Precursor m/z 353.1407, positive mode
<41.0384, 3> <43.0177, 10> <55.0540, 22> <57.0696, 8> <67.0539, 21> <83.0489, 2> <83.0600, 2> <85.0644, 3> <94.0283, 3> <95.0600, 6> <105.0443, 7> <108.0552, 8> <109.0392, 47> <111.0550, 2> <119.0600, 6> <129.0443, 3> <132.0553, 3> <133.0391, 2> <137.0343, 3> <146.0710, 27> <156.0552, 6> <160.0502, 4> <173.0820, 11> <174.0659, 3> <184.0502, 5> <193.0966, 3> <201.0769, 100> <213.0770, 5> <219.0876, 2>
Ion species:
[M+H]+
Which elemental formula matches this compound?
C16H18F2N4O3
Fragment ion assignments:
201.0769 C10H9N4O+, 173.0820 C9H9N4+, 146.0710 C8H8N3+, 109.0392 C5H5N2O+, 67.0539 C5H7+, 57.0696 C4H9+, 55.0540 C4H7+, 43.0177 C2H3O+
Which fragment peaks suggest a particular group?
57.0696 = butyl cation
SMILES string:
O=C(Nc1ccc(OC(F)F)nc1)c1cnn(C2CCOCC2)c1C
Which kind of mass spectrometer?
Orbitrap ID-X
Which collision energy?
60% (normalized)
